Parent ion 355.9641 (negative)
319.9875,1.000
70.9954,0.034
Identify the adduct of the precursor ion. [M+Cl]-
neutral_monoisotopic_mass: 320.9950
What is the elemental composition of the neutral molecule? C11H7ClF3N3OS
Major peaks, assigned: 319.9875 C11H6ClF3N3OS-
Elucidated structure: Cc1nnsc1C(=O)Nc1cc(C(F)(F)F)ccc1Cl
Instrument: Orbitrap ID-X
CE: NCE 15
